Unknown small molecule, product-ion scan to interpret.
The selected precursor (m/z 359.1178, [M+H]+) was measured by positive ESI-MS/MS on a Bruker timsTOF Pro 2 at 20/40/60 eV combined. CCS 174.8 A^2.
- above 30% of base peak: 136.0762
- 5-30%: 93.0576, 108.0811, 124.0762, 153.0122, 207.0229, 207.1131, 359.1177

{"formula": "C17H18N4O3S", "smiles": "Cc1cc(C)c(CNC(=O)CCn2cnc3sccc3c2=O)c(=O)[nH]1"}
